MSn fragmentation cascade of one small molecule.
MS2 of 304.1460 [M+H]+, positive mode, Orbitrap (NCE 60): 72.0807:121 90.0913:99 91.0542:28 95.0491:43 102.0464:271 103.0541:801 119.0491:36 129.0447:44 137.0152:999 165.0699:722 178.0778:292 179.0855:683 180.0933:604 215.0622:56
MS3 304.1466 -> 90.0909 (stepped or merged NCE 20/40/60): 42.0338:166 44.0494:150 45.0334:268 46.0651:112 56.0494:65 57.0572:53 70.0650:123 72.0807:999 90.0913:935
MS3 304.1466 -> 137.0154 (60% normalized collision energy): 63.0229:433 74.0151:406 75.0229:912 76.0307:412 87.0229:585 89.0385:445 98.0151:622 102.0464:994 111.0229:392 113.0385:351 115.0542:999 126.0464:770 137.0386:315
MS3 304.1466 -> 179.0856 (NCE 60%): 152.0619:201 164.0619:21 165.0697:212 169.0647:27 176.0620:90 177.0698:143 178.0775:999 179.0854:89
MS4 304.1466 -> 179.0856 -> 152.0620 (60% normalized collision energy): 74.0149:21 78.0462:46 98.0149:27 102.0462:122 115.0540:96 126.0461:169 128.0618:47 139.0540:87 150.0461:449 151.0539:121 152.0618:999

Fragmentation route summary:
C18H23ClNO+ -(C14H11Cl)-> C4H12NO+
C18H23ClNO+ -(C10H17NO)-> C8H6Cl+
C18H23ClNO+ -(C4H12ClNO)-> C14H11+ -(C2H3)-> C12H8+
{"formula": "C18H22ClNO", "smiles": "CN(C)CCOC(C)(c1ccccc1)c1ccc(Cl)cc1", "name": "Chlorphenoxamine"}
